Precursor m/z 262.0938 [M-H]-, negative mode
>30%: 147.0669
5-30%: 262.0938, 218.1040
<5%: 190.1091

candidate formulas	C7H17F3N3O2P (+0.1 ppm), C8H17ClF3N3O (-0.6 ppm), C6H13F4N5O2 (+2.0 ppm), C10H17NO7 (+2.2 ppm), C11H13N5O3 (-2.9 ppm); 8 CHNOPSFCl formulas within 5 ppm
formula	C11H13N5O3
precursor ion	C11H12N5O3-
fragments	218.1040 C10H12N5O-, 147.0669 C7H7N4-
smiles	Cc1cc(C)n2nc(C(=O)N(C)CC(=O)O)nc2n1
instrument	Orbitrap ID-X
collision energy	NCE 20
